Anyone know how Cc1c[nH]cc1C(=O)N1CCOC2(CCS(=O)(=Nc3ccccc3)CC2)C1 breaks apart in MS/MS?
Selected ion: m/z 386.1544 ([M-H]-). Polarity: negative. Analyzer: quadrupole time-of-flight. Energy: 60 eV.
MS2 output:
<pre>
[80.0514:38]
[92.0514:100]
[108.0452:4]
[139.0100:38]
</pre>
CCS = 195.9
